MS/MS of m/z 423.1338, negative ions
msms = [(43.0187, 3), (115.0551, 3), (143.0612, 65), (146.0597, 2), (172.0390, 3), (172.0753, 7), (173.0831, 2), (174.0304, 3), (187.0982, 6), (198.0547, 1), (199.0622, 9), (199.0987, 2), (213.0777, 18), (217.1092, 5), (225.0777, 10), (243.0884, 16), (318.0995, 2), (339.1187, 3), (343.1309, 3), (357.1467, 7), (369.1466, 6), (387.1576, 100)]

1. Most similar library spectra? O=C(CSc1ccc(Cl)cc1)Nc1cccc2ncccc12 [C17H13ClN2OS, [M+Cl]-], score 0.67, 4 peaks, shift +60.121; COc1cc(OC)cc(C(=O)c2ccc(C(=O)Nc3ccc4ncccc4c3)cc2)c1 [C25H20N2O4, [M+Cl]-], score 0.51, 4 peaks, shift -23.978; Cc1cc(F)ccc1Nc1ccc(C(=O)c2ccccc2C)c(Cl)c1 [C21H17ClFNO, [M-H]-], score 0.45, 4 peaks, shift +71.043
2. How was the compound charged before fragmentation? [M+Cl]-
3. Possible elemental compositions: C14H30Cl2N4O4 (0.0 ppm), C21H20N6O2 (-1.0 ppm), C14H26F2N2O8 (-3.4 ppm), C11H29N6O5PS (-3.5 ppm), C10H23ClF2N10O2 (-4.7 ppm); 58 CHNOPSFCl formulas within 5 ppm
4. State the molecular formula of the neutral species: C21H20N6O2
5. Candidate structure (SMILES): O=C(Nc1ccc2nc(N3CCOCC3)[nH]c2c1)c1cn[nH]c1-c1ccccc1
6. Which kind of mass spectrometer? Orbitrap ID-X, MSn scans merged into one pseudo-MS2
7. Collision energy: merged NCE 15/20/40/60
